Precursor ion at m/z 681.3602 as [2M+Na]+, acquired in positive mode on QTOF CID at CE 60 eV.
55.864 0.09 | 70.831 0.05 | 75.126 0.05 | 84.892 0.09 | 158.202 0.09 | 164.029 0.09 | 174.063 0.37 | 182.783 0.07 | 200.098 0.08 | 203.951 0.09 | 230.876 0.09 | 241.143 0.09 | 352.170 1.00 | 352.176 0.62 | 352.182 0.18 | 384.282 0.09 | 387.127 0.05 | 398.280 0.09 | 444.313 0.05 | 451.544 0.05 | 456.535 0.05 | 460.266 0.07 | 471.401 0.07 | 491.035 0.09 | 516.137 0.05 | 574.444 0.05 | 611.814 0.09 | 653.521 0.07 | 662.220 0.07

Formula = C17H23N5O2
Smiles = Cc1nn(C)cc1C(=O)N1CCC(Oc2cccnc2N(C)C)C1
